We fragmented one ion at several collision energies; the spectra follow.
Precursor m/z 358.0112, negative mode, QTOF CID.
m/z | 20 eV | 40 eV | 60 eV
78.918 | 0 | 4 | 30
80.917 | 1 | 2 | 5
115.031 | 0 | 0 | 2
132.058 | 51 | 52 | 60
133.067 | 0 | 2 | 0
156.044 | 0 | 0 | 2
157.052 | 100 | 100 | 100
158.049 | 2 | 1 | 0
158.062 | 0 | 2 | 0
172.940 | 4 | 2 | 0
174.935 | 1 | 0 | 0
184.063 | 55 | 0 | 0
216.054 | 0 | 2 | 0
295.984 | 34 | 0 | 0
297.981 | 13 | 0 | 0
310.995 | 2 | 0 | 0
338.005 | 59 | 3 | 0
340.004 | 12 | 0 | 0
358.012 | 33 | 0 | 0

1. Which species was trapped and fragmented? [M-H]-
2. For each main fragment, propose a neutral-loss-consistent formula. 338.005 C15H9BrN5-, 295.984 C14H7BrN3-, 184.063 C9H6N5-, 157.052 C8H5N4-, 78.918 Br-
3. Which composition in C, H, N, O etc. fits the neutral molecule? C15H11BrFN5
4. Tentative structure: NC1=Nc2nc3ccccc3n2C(c2ccc(Br)cc2F)N1
